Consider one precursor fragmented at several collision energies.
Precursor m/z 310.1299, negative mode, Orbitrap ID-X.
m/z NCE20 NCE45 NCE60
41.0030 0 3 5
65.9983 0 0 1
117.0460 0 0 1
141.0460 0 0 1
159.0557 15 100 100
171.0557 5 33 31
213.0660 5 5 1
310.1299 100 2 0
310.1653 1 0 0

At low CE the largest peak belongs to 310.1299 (C16H16N5O2-); by high CE, 159.0557 (C9H7N2O-) is largest.
Adduct	[M-H]-
Formula	C16H17N5O2
Smiles	Cn1cc(NC(=O)CCCc2nc(=O)c3ccccc3[nH]2)cn1
